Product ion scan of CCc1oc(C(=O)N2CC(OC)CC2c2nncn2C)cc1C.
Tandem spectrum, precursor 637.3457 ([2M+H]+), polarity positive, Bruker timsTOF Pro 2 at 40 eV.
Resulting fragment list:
mz,intensity,formula
137.059,14,C8H9O2+
137.065,3,
204.104,2,C12H14NO2+
209.105,5,C9H13N4O2+
210.113,2,C11H16NO3+
220.108,2,
220.112,3,
236.128,28,C13H18NO3+
237.137,3,
319.177,100,C16H23N4O3+
Ion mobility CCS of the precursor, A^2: 239.9
